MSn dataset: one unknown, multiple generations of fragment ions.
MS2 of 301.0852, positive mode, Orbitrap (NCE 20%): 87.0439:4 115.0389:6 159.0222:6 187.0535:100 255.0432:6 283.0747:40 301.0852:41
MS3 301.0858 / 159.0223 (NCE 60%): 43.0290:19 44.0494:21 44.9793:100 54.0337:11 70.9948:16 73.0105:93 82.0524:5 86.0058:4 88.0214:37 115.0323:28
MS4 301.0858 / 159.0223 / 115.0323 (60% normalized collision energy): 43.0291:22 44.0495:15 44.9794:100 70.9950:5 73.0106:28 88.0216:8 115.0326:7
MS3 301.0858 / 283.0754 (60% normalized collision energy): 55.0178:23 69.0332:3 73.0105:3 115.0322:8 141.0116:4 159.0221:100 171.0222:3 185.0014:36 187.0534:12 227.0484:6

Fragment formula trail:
C12H17N2O5S+, minus C7H10O3 gives C5H7N2O2S+, minus CO2 gives C4H7N2S+
C12H17N2O5S+, minus H2O gives C12H15N2O4S+
ADDUCT: [M+H]+
FORMULA: C12H16N2O5S
SMILES: CCOC(=O)c1sc(NC(=O)CCCC(=O)O)nc1C
